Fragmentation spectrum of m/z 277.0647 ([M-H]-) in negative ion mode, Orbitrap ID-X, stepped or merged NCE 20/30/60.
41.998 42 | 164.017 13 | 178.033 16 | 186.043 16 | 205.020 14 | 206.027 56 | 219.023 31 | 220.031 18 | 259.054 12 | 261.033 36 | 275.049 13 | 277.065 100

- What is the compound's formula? C13H14N2O3S
- Top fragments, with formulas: 261.033 C12H9N2O3S-, 220.031 C10H8N2O2S-, 219.023 C10H7N2O2S-, 206.027 C10H8NO2S-, 41.998 CNO-
- Diagnostic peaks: 41.998 = cyanate
- 2D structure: CC1(O)CN(C(=O)c2ccc3c(c2)NC(=O)CS3)C1
